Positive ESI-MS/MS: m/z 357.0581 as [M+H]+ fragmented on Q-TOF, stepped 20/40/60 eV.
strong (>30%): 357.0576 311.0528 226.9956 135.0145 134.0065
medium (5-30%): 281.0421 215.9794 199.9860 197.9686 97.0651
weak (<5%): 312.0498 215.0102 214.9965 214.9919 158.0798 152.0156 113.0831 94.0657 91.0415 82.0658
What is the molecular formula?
C14H16N2O5S2
Name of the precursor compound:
4-({thieno[3,2-b]pyridine-6-sulfonamido}methyl)oxane-4-carboxylic acid
Best-matching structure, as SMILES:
O=C(O)C1(CNS(=O)(=O)c2cnc3ccsc3c2)CCOCC1
